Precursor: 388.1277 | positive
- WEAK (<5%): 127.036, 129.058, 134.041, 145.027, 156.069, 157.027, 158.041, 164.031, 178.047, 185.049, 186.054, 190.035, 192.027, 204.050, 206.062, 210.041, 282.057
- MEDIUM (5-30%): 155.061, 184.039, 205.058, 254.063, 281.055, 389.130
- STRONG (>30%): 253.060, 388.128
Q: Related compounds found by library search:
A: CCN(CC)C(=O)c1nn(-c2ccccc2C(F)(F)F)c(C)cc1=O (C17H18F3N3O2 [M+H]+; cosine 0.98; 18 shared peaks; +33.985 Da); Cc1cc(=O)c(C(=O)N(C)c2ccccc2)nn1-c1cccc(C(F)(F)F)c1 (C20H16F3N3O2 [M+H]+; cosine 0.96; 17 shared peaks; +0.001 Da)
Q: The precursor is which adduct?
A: [M+H]+
Q: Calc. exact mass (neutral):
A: 387.1195
Q: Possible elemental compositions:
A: C20H16F3N3O2 (+2.5 ppm), C25H19ClFN (+3.7 ppm), C20H22NO5P (-8.1 ppm); 131 CHNOPSFCl formulas within 10 ppm
Q: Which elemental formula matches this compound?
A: C20H16F3N3O2
Q: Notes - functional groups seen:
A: amide, benzene ring, trifluoromethyl
Q: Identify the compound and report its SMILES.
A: Cc1cc(=O)c(C(=O)N(C)c2ccccc2)nn1-c1ccccc1C(F)(F)F
Q: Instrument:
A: Bruker timsTOF Pro 2
Q: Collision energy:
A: stepped 20/40/60 eV
Q: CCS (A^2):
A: 173.1
